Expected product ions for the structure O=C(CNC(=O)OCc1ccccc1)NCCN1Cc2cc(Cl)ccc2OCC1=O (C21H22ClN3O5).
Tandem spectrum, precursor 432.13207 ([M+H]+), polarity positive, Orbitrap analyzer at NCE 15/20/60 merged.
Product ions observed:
56.04920 3 C3H6N+
65.03823 3 C5H5+
91.05392 100 C7H7+
120.08070 4 C8H10N+
189.07829 2
223.06325 3 C11H12ClN2O+
224.04738 11 C11H11ClNO2+
241.07381 13 C11H14ClN2O2+
331.12062 4
388.14193 24 C20H23ClN3O3+
